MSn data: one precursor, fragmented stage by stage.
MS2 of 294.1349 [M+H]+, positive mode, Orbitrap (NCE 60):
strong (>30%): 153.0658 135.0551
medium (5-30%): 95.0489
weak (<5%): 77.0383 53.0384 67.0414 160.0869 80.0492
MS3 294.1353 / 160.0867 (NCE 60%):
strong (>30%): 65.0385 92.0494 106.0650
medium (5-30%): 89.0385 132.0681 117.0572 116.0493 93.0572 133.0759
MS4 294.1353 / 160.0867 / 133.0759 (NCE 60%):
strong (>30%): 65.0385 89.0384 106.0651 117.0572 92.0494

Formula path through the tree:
C16H16N5O+, minus C7H6N2O gives C9H10N3+, minus CHN gives C8H9N2+
Molecular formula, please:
C16H15N5O
Tentative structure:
O=C(Nc1cccc(-c2ccn[nH]2)c1)c1n[nH]c2c1CCC2
